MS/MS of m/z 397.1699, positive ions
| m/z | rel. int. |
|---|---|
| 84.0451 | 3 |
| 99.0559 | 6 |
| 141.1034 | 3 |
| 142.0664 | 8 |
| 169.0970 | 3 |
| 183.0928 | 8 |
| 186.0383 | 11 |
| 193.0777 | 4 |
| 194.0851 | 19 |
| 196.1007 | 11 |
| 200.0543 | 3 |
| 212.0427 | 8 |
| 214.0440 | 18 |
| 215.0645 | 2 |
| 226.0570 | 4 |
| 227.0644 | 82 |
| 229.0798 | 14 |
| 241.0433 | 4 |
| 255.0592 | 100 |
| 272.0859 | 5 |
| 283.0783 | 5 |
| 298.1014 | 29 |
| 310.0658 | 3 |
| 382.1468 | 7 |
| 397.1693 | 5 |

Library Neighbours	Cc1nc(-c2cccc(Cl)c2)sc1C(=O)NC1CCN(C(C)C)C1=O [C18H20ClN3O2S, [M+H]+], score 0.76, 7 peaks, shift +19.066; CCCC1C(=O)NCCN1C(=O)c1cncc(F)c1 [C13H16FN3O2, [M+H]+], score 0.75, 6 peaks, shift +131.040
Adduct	[M+H]+
Neutral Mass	396.1620
Candidate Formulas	C21H24N4O2S (+1.6 ppm), C16H30ClF4O2P (+4.6 ppm), C19H34Cl2O2S (-7.7 ppm); 117 CHNOPSFCl formulas within 10 ppm
Formula	C21H24N4O2S
Smiles	Cc1ccccc1-n1nc(C)c2cc(C(=O)NC3CCN(C(C)C)C3=O)sc21
Instrument	Bruker timsTOF Pro 2
Collision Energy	40 eV
Ccs	208.2
